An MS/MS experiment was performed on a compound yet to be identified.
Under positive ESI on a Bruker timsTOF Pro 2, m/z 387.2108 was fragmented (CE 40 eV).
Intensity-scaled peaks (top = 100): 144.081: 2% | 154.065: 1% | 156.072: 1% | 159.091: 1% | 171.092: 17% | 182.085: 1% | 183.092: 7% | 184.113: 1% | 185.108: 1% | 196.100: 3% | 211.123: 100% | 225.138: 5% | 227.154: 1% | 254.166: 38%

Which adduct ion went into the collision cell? [M+H]+
Which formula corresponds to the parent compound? C20H24F2N6
What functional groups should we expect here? tertiary amine, benzene ring, pyrazole
Resolved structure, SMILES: CC1(C)Cc2c(cnn2-c2ccccc2)CN(Cc2ncnn2CC(F)F)C1
